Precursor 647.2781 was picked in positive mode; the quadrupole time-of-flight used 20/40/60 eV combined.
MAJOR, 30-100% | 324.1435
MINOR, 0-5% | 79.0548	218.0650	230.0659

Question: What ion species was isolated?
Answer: [2M+H]+
Question: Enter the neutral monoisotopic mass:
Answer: 323.1358
Question: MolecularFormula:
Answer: C15H16F3N5
Question: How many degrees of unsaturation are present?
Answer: 9
Question: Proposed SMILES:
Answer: N1(c2cc(C)nc3nc(C(F)(F)F)nn23)CC2C3CCC(C3)C21
